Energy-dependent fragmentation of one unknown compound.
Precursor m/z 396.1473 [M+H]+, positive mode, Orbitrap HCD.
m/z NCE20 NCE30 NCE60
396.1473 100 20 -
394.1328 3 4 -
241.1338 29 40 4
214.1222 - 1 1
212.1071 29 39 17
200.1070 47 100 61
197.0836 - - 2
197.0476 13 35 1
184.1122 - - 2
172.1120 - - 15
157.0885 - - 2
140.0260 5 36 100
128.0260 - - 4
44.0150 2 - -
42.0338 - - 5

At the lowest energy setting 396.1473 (C22H23ClN3O2+) is the base peak; at the highest, 140.0260 (C7H7ClN+) is.
What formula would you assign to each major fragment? 241.1338 C15H17N2O+, 212.1071 C14H14NO+, 200.1070 C13H14NO+, 197.0476 C9H10ClN2O+, 172.1120 C12H14N+, 140.0260 C7H7ClN+. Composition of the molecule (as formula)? C22H22ClN3O2. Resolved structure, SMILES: c1(Cl)ccccc1NC(=O)CN1CCc2c(c(=O)c3cc(C)ccc3n2C)C1. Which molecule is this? N-(2-CHLOROPHENYL)-2-{5,8-DIMETHYL-10-OXO-1H,2H,3H,4H,5H,10H-BENZO[B]1,6-NAPHTHYRIDIN-2-YL}ACETAMIDE.
